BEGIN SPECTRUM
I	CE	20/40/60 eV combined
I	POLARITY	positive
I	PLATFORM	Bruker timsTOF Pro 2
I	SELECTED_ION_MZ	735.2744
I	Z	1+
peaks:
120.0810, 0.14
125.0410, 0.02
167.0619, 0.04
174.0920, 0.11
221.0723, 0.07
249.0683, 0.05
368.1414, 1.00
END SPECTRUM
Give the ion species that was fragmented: [2M+H]+
Give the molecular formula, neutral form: C20H18FN3O3
Major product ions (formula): 221.0723 C11H10FN2O2+, 167.0619 C8H8FN2O+, 120.0810 C8H10N+
Rings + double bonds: 13
Putative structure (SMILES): Cc1ccc(N2CC(c3nc(COc4cccc(F)c4)no3)CC2=O)cc1
